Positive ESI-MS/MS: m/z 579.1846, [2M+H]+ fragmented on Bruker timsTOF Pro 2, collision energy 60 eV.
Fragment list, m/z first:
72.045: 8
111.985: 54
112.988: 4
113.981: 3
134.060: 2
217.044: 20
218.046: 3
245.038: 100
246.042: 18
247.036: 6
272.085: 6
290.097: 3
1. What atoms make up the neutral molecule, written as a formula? C14H15N3O2S
2. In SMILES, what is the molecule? CN(C)C(=O)c1cc(NC(=O)c2cscn2)ccc1C
